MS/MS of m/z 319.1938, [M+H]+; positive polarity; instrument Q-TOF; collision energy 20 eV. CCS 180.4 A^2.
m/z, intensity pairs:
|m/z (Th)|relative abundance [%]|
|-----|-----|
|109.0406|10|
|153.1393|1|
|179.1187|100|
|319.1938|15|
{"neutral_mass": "318.1856", "candidate_formulas": "C16H30O4S (+0.1 ppm), C17H23FN4O (+2.9 ppm), C17H26N4S (-4.1 ppm), C12H23F5N4 (+7.0 ppm); 18 CHNOPSFCl formulas within 10 ppm", "formula": "C17H23FN4O", "smiles": "CCC(CC)n1ncc(C(=O)NCCc2ccc(F)cn2)c1C"}
